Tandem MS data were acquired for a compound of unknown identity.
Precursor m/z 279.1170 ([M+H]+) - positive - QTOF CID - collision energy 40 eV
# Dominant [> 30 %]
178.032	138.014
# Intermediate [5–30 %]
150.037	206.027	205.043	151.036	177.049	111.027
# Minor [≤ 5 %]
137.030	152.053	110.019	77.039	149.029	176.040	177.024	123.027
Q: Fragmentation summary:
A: 206.027 C10H8NO2S+, 178.032 C9H8NOS+, 150.037 C8H8NS+
Q: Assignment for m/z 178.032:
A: C9H8NOS+
Q: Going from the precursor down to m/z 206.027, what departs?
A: C4H11N
Q: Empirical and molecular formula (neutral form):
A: C14H18N2O2S
Q: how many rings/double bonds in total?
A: 7
Q: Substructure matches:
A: amide, furan, thiazole
Q: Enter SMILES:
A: N(C(=O)Cc1nc(-c2ccco2)c(C)s1)C(C)CC
